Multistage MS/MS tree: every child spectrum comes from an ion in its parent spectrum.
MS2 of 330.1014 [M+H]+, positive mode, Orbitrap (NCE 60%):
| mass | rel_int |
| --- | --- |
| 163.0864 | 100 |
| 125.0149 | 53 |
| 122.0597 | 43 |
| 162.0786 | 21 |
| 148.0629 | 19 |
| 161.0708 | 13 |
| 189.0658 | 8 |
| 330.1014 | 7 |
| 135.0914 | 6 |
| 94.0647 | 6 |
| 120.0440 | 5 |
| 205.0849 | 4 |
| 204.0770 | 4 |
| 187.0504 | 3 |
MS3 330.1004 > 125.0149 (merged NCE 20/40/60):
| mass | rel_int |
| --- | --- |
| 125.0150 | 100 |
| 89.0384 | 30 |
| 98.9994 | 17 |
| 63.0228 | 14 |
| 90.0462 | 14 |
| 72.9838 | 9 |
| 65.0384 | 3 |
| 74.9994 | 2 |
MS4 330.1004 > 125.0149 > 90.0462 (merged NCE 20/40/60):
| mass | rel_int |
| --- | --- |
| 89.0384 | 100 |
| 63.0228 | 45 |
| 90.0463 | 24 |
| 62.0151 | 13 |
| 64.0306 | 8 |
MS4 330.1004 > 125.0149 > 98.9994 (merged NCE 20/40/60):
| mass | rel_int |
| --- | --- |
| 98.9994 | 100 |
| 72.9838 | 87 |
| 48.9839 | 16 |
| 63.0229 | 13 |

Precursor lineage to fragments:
C17H17ClN3O2+ -(C10H11N3O2)-> C7H6Cl+ -(Cl)-> C7H6+
C17H17ClN3O2+ -(C10H11N3O2)-> C7H6Cl+ -(C2H2)-> C5H4Cl+
Neutral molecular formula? C17H16ClN3O2
State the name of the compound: N-[(3-CHLOROPHENYL)METHYL]-1,5-DIMETHYL-4-OXO-1H,4H,5H-PYRROLO[3,2-C]PYRIDINE-2-CARBOXAMIDE
Best-matching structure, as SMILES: Clc1cccc(CNC(=O)c2cc3c(=O)n(C)ccc3n2C)c1
